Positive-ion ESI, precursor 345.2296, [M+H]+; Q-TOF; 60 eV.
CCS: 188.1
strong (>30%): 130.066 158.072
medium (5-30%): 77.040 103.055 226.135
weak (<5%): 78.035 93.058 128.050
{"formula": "C19H28N4O2", "fragments": "226.135 C14H16N3+, 158.072 C9H8N3+, 130.066 C9H8N+, 128.050 C9H6N+", "name": "2-[({[1-cyclopentyl-3-(pyridin-2-yl)-1H-pyrazol-4-yl]methyl}amino)methyl]-1-methoxypropan-2-ol", "smiles": "COCC(C)(O)CNCc1cn(C2CCCC2)nc1-c1ccccn1"}
